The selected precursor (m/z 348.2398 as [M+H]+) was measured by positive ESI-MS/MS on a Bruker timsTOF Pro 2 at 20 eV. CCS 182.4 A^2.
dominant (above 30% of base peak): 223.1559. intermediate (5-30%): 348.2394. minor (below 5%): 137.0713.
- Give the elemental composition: C18H29N5O2
- Connectivity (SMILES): n1c(C(=O)N2CCN(C(=O)NC3CCCCC3)CC2)ccn1C(C)C
